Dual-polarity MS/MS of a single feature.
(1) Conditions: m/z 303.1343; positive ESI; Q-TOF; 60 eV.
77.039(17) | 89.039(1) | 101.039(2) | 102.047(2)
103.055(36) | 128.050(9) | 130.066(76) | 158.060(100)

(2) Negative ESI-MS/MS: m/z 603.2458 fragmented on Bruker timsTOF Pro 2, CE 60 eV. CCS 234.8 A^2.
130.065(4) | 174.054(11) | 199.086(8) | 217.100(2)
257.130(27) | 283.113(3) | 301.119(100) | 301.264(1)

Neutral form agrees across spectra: 302.1270 from 303.1343 as [M+H]+, 302.1265 from 603.2458 as [2M-H]-.
Give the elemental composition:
C16H18N2O4
Assigned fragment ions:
from the [2M-H]- precursor, 301.119 C16H17N2O4-, 257.130 C15H17N2O2-, 199.086 C12H11N2O-, 130.065 C9H8N-
What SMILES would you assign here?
Cn1cc(C(=O)N2CCOCC2CC(=O)O)c2ccccc21
